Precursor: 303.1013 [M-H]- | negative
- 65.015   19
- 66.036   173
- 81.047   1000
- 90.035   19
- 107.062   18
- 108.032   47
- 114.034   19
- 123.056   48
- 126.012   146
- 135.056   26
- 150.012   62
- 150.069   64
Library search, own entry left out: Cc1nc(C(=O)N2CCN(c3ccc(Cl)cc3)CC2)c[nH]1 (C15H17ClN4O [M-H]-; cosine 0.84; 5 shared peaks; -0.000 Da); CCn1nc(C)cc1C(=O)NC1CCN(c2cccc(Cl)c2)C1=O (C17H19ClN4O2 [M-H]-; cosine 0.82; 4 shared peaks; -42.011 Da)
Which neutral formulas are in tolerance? C11H22ClFO6 (-1.0 ppm), C15H17ClN4O (-1.7 ppm), C14H22Cl2N2O (-7.7 ppm), C11H12F4N6 (+8.6 ppm); 50 CHNOPSFCl formulas within 10 ppm
Elemental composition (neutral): C15H17ClN4O
Candidate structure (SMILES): Cc1cc(C(=O)N2CCN(c3cccc(Cl)c3)CC2)[nH]n1
Which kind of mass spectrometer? Bruker timsTOF Pro 2
CE: 60 eV
CCS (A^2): 178.7
